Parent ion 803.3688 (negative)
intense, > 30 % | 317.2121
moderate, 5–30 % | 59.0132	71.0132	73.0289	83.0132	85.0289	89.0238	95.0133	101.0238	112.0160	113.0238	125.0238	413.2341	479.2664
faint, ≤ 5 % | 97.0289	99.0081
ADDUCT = [M-H]-
NEUTRAL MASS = 804.3780
FORMULA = C38H60O18
FRAGMENTS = 317.2121 C20H29O3-; 113.0238 C5H5O3-; 101.0238 C4H5O3-; 71.0132 C3H3O2-; 59.0132 C2H3O2-
CLASS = Lipids and lipid-like molecules > Prenol lipids
GROUPS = carboxylic acid, alcohol, glycoside
SMILES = C=C1CC23CCC4C(C)(C(=O)O)CCCC4(C)C2CCC1(OC1OC(CO)C(O)C(OC2OC(CO)C(O)C(O)C2O)C1OC1OC(CO)C(O)C(O)C1O)C3
NAME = Rebaudioside B
MAIN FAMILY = Asteraceae
INSTRUMENT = Orbitrap ID-X
COLLISION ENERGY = NCE 60
